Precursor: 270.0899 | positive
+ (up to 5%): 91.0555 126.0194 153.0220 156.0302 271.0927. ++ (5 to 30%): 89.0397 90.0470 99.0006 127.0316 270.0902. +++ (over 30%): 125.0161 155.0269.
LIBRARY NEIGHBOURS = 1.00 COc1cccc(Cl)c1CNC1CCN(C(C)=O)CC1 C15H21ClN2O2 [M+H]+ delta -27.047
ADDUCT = [M+H]+
NEUTRAL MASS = 269.0819
FORMULA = C13H16ClNO3
PRECURSOR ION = C13H17ClNO3+
FRAGMENTS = 155.0269 C8H8ClO+; 127.0316 C7H8Cl+; 125.0161 C7H6Cl+; 99.0006 C5H4Cl+; 91.0555 C7H7+; 89.0397 C7H5+
DIAGNOSTIC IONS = 125.0161 = chlorobenzyl, 91.0555 = benzyl/tropylium
RDBE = 6
SMILES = COc1ccc(Cl)cc1CN1CCCC1C(=O)O
INSTRUMENT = Bruker timsTOF Pro 2
COLLISION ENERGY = 20/40/60 eV combined
CCS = 157.5
